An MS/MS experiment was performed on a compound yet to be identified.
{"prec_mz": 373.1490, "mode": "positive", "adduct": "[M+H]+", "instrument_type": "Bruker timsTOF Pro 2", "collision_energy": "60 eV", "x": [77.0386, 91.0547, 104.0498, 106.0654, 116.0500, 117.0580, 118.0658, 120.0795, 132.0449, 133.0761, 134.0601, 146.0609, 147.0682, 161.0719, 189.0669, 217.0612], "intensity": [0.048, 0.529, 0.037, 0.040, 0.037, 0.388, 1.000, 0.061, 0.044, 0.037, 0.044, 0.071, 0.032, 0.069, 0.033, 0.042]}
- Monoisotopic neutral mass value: 372.1409
- Elemental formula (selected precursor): C16H20F3N4O3+
- Which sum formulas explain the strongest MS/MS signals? 120.0795 C8H10N+; 91.0547 C7H7+; 77.0386 C6H5+
- What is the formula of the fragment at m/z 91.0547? C7H7+
- If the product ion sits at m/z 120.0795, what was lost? C8H10F3N3O3
- Key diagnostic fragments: 77.0386 = phenyl
- MolecularFormula: C16H19F3N4O3
- rdbe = 8
- Which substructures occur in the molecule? amide; aniline nitrogen; urea; benzene ring; trifluoromethyl
- Proposed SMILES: Cc1ccc(C(=O)NC2CC2)cc1NCC(=O)NC(=O)NCC(F)(F)F
